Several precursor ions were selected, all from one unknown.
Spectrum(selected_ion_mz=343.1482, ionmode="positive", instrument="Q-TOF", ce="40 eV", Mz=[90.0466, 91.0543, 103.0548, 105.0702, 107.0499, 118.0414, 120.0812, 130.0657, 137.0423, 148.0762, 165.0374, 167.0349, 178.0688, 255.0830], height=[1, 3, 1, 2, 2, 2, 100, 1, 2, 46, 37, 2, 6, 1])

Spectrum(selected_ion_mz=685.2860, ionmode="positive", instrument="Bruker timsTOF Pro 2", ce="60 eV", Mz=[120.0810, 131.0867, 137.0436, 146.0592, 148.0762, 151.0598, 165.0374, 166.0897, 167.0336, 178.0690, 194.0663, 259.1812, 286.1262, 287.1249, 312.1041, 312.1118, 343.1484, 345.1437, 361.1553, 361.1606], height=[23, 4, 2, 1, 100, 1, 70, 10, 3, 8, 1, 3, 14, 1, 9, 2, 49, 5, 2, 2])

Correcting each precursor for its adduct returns 342.1409 from 343.1482 as [M+H]+, 342.1394 from 685.2860 as [2M+H]+.
1. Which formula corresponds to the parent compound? C19H22N2O2S
2. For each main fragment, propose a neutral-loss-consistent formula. from the [2M+H]+ precursor, 286.1262 C17H20NOS+; 178.0690 C10H12NS+; 165.0374 C9H9OS+; 148.0762 C9H10NO+; 120.0810 C8H10N+
3. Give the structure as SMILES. CNC(=O)c1ccc(CN(C)C(=O)c2cc3c(s2)CCCC3)cc1
